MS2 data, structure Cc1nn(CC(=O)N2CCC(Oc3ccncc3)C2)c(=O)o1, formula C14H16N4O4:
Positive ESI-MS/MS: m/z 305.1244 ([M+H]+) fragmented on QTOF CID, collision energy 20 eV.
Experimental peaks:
96.045   100.0%, 305.125   67.0%, 210.088   42.0%, 70.066   7.0%, 113.035   6.5%, 166.098   3.7%, 182.093   3.3%, 82.065   2.6%
Collision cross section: 167.2
